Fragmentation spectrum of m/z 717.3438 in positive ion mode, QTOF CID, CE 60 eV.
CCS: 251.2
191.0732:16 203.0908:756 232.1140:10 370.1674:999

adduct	[2M+Na]+
formula	C17H25N5OS
smiles	CCC1c2ccsc2CCN1C(=O)Nc1ccn(CCN(C)C)n1
